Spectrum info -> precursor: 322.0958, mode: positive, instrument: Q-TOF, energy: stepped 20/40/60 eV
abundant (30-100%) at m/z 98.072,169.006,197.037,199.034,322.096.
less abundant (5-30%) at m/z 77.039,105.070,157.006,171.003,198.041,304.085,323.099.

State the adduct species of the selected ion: [M+H]+
Elemental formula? C15H16ClN3O3
Which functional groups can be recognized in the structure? amide, benzene ring, pyrazole, aryl chloride
Connectivity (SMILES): c1(NC(=O)Cc2cc(Cl)c3c(c2)OCCCO3)ccn(C)n1
